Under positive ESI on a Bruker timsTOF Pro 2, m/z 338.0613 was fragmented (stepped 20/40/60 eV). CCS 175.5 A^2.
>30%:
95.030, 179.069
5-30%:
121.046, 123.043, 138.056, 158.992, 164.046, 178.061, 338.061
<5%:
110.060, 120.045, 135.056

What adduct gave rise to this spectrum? [M+H]+
neutral_monoisotopic_mass: 337.0533
Formula, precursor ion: C14H13FN3O4S+
What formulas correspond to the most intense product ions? 178.061 C8H8N3O2+; 158.992 C6H4FO2S+; 95.030 C6H4F+
For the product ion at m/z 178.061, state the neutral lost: C6H5FO2S
Based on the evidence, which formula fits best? C14H12FN3O4S
Detected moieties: aniline nitrogen, sulfonamide, benzene ring, furan, aryl fluoride
Annotated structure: Cc1cc(-c2nnc(NS(=O)(=O)c3ccc(F)cc3)o2)c(C)o1
Name: N-[5-(2,5-dimethylfuran-3-yl)-1,3,4-oxadiazol-2-yl]-4-fluorobenzene-1-sulfonamide
